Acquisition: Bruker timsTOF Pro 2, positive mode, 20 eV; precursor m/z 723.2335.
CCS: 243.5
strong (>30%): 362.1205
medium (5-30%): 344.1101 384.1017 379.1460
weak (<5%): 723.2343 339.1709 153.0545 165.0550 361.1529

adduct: [2M+H]+
formula: C19H17F2NO4
name: 5-({[2-(3,4-difluorophenyl)cyclopropyl]formamido}methyl)-2-methoxybenzoic acid
smiles: COc1ccc(CNC(=O)C2CC2c2ccc(F)c(F)c2)cc1C(=O)O
